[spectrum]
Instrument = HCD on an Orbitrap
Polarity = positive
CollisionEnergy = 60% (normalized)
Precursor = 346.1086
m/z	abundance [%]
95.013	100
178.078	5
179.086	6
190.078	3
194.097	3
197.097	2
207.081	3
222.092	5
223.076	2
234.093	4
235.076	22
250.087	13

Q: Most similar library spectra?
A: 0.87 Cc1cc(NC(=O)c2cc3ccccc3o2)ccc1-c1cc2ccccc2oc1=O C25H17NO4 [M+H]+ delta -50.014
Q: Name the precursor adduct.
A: [M+H]+
Q: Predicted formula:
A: C21H15NO4
Q: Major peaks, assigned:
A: 250.087 C16H12NO2+; 235.076 C16H11O2+; 234.093 C16H12NO+; 222.092 C15H12NO+; 207.081 C15H11O+; 179.086 C14H11+; 178.078 C14H10+; 95.013 C5H3O2+
Q: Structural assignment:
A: Cc1cc(NC(=O)c2ccco2)ccc1-c1cc2ccccc2oc1=O
Q: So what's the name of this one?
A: N-[3-methyl-4-(2-oxo-2H-chromen-3-yl)phenyl]-2-furamide
